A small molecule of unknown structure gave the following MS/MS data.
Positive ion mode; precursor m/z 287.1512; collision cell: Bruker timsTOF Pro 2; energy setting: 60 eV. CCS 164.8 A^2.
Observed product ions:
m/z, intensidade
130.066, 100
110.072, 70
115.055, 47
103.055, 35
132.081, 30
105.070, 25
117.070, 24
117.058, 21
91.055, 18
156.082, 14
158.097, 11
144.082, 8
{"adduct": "[M+H]+", "formula": "C15H18N4O2", "smiles": "Cc1n[nH]c(C(C)N2Cc3ccccc3C(C(=O)O)C2)n1"}
